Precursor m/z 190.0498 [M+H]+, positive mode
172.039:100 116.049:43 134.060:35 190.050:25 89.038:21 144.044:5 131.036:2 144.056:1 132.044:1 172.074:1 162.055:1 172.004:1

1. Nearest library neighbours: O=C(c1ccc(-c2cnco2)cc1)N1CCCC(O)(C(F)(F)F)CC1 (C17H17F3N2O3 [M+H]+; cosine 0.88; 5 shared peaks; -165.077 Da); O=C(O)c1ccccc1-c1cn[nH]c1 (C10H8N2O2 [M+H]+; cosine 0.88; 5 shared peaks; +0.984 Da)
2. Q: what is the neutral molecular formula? C10H7NO3
3. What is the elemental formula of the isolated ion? C10H8NO3+
4. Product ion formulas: 172.039 C10H6NO2+; 144.044 C9H6NO+; 116.049 C8H6N+
5. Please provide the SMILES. O=C(O)c1ccc2cccnc2c1O
6. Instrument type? Orbitrap ID-X
7. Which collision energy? stepped or merged NCE 15/20/30/60
